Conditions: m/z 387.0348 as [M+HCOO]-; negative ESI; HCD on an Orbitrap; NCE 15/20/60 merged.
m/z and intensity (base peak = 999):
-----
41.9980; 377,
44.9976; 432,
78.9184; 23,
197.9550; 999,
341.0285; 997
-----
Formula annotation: C17H15BrN2O. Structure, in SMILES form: Cc1cc2cc(CNC(=O)c3ccc(Br)cc3)ccc2[nH]1.
